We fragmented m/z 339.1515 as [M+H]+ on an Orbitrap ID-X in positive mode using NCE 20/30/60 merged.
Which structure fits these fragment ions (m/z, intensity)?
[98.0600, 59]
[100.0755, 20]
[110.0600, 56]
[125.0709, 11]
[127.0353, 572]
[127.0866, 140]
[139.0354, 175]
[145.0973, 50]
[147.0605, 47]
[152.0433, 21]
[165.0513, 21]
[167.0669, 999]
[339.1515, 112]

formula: C17H20F2N2O3
smiles: C1CN(C(=O)C2(c3ccc(F)cc3F)CCC2)CCC1(O)C(N)=O
